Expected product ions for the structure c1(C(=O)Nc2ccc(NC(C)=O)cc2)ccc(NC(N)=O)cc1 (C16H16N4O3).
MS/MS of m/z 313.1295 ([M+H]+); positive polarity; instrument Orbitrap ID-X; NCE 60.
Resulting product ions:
     Mass Intensity
-------------------
   65.038         6
   90.033         5
   92.049        23
   94.065         3
  107.060         7
  110.060         7
  120.044       100
  121.028         2
  136.039         3
  146.023        43
  163.050         3
